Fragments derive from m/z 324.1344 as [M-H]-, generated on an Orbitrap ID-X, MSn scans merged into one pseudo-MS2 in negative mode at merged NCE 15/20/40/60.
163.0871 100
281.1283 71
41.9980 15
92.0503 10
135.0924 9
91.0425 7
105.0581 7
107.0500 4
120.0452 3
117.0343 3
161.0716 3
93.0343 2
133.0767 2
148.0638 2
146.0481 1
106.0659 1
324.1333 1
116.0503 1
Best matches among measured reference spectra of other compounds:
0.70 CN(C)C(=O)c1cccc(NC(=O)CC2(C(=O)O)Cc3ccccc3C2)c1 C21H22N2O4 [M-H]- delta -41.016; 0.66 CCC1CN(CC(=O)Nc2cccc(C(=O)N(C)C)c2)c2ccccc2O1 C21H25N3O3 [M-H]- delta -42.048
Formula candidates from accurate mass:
C15H23ClF3NO (-1.1 ppm), C10H20F5N3O3 (-2.5 ppm), C18H19N3O3 (-3.0 ppm), C11H24N3O6P (+4.3 ppm); 19 CHNOPSFCl formulas within 5 ppm
Write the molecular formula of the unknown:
C18H19N3O3
Moieties:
amide; urea; benzene ring
Deduced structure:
CN(C)C(=O)c1cccc(NC(=O)NC2COc3ccccc32)c1
